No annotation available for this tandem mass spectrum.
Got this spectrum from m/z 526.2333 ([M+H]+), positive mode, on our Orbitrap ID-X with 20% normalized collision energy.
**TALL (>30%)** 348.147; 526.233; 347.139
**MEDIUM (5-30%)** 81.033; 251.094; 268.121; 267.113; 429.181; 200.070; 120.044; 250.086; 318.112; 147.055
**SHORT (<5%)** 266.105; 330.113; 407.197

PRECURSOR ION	C31H32N3O5+
FORMULA	C31H31N3O5
RDBE	18
CLASS	Diazanaphthalenes / Benzodiazines
SMILES	COc1ccc(C2Nc3ccccc3C(=O)N2Cc2ccco2)cc1COc1c(C)cc(NC(C)=O)cc1C
